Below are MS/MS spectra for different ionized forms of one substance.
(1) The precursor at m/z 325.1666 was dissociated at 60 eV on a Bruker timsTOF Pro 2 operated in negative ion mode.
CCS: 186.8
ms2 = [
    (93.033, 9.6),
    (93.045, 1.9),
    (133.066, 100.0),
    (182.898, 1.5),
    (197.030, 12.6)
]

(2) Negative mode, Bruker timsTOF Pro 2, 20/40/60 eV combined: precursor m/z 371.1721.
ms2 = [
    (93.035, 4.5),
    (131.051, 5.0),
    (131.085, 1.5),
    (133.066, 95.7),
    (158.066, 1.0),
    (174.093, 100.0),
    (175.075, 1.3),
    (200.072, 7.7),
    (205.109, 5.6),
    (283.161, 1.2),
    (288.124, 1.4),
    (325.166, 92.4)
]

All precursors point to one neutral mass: 326.1739 from 325.1666 as [M-H]-, 326.1739 from 371.1721 as [M+HCOO]-.
formula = C18H22N4O2
fragments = from the [M+HCOO]- precursor, 325.166 C18H21N4O2-; 200.072 C12H10NO2-; 174.093 C11H12NO-; 133.066 C9H9O-; 131.051 C9H7O-
smiles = Cc1cc(CNC(=O)NC(C)c2oc3ccccc3c2C)n(C)n1
